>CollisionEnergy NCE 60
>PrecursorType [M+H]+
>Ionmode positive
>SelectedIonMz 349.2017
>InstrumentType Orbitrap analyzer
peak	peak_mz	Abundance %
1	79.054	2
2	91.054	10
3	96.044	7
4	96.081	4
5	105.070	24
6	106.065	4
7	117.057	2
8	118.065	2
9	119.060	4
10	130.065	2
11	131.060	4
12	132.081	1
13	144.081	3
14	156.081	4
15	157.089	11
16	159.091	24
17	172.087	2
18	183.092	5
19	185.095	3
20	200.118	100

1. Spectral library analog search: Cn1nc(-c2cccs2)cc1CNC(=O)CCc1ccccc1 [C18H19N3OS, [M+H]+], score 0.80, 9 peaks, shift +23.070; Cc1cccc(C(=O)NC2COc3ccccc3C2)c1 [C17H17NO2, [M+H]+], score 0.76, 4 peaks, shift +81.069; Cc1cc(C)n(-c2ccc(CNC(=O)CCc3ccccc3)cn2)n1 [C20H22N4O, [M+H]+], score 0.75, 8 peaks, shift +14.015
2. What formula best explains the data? C21H24N4O
3. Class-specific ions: 91.054 = benzyl/tropylium
4. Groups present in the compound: amide; benzene ring; pyridine; pyrazole
5. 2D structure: Cc1nn(-c2ccccn2)c(C)c1CCNC(=O)CCc1ccccc1
